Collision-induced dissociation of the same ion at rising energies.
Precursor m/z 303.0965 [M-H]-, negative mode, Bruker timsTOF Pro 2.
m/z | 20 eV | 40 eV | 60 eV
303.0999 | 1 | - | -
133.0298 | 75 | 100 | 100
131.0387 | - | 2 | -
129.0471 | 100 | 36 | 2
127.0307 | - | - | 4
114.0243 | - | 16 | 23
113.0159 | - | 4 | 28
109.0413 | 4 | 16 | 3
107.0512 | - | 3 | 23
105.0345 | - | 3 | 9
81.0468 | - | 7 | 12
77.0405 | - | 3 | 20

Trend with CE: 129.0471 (C5H6FN2O-) dominant early, 133.0298 (C8H5O2-) dominant late.
fragments: 133.0298 C8H5O2-, 129.0471 C5H6FN2O-, 109.0413 C5H5N2O-
formula: C13H15F3N2O3
smiles: CN(CC(F)(F)F)C(=O)CNC(=O)Cc1ccccc1O
